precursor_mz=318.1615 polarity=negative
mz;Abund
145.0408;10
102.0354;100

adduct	[M-H]-
formula	C20H21N3O
precursor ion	C20H20N3O-
fragments	145.0408 C8H5N2O-; 102.0354 C7H4N-
smiles	N#Cc1ccc(C(=O)NCc2ccccc2CN2CCCC2)cc1
instrument	Bruker timsTOF Pro 2
collision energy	40 eV
ccs	184.0
